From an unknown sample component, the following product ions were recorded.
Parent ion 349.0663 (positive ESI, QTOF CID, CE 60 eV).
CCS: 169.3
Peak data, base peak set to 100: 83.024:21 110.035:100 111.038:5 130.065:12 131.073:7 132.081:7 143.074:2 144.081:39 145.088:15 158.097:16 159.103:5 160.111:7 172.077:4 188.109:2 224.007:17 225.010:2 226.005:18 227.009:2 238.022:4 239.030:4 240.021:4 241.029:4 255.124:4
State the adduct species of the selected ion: [M+H]+. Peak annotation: 238.022 C11H13BrN+; 224.007 C10H11BrN+; 160.111 C11H14N+; 158.097 C11H12N+; 110.035 C4H4N3O+. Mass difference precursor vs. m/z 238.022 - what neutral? C4H5N3O. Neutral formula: C15H17BrN4O. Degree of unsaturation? 9. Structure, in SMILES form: CCc1cc(Br)cc2c1N(C(=O)c1ncn(C)n1)CCC2. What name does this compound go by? 6-bromo-8-ethyl-1-(1-methyl-1H-1,2,4-triazole-3-carbonyl)-1,2,3,4-tetrahydroquinoline.
